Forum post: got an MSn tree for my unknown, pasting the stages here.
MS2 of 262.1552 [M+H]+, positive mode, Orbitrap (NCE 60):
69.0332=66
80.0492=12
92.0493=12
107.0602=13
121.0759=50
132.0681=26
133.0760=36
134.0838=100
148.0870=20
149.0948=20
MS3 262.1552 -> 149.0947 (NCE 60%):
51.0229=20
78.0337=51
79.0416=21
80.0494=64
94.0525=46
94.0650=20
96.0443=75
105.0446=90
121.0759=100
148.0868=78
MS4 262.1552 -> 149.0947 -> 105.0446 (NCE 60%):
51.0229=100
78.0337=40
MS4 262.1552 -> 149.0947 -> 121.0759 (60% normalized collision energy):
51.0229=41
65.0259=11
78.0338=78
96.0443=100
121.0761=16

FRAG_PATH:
C14H20N3O2+ -(C6H9O2)-> C8H11N3+ -(C2H6N)-> C6H5N2+
C14H20N3O2+ -(C6H9O2)-> C8H11N3+ -(CH2N)-> C7H9N2+
Formula: C14H19N3O2
Smiles: O=C(NCc1ccnc(N2CCOCC2)c1)C1CC1
